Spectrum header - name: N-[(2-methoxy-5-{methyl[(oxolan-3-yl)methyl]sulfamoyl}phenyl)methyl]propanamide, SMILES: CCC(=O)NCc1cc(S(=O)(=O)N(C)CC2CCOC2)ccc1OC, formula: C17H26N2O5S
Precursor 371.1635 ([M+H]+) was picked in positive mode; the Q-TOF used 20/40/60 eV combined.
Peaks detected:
s above 30% of base peak: 298.1110, 185.0275, 228.0692, 83.0500, 371.1635, 137.0604, 136.0763, 121.0653. m 5-30%: 91.0551, 77.0395, 121.0527, 256.0644.
CCS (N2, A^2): 180.5
